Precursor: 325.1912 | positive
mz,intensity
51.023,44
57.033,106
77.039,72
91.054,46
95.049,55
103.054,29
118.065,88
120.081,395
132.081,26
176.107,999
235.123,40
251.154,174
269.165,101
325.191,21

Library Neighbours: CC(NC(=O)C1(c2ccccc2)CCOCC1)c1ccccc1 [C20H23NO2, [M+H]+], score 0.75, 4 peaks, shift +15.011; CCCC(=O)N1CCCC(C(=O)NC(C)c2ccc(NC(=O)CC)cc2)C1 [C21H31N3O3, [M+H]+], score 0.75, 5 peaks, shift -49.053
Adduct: [M+H]+
Formula: C20H24N2O2
Diagnostic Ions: 77.039 = phenyl
Rdbe: 10
Groups: amide; benzene ring
Smiles: CCC(=O)N(CCN(C(=O)CC)c1ccccc1)c1ccccc1
Name: N-phenyl-N-[2-(propionylanilino)ethyl]propanamide
Instrument: Orbitrap ID-X, MSn scans merged into one pseudo-MS2
Collision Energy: merged NCE 15/20/30/40/60
